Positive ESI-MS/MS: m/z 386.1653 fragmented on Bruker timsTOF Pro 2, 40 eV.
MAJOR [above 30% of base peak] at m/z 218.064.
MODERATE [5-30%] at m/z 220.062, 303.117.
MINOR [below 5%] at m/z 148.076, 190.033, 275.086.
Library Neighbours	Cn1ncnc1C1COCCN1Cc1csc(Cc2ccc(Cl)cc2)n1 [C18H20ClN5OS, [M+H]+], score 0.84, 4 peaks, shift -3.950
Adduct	[M+H]+
Candidate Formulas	C14H26F2N3O5P (+0.5 ppm), C19H23N5O2S (+2.0 ppm), C16H19N9O3 (-7.9 ppm); 88 CHNOPSFCl formulas within 10 ppm
Formula	C19H23N5O2S
Smiles	CCOc1ccc(-c2nc(CN3CCOCC3c3ncnn3C)cs2)cc1
